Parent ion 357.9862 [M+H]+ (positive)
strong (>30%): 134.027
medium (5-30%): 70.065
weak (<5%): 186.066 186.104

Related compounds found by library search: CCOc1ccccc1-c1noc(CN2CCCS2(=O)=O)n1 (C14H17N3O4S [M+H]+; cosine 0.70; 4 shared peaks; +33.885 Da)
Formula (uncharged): C12H12BrN3O3S
Best-matching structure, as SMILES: O=S1(=O)CCCN1Cc1nc(-c2ccccc2Br)no1
Which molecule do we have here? 2-{[3-(2-bromophenyl)-1,2,4-oxadiazol-5-yl]methyl}-1lambda6,2-thiazolidine-1,1-dione
MS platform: Bruker timsTOF Pro 2
CE: 40 eV
CCS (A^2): 165.3
